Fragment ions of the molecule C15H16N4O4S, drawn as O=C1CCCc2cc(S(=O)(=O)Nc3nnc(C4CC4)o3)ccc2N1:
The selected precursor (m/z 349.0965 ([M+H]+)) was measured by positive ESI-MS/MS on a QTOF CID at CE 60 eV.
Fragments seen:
mass_to_charge = { 77.0393, 91.0546, 103.0560, 104.0498, 105.0706, 115.0549, 116.0492, 117.0583, 118.0656, 120.0817, 130.0655, 131.0741, 132.0451, 132.0811, 133.0657, 148.0759 };
i = { 14, 26, 17, 19, 70, 66, 12, 100, 94, 24, 34, 19, 29, 45, 17, 14 };
label = ["C6H5+", "C7H7+", "", "C7H6N+", "C8H9+", "C9H7+", "C8H6N+", "C8H7N+", "C8H8N+", "C8H10N+", "C9H8N+", "C9H9N+", "C8H6NO+", "C9H10N+", "", "C9H10NO+"]
Collision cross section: 186.8
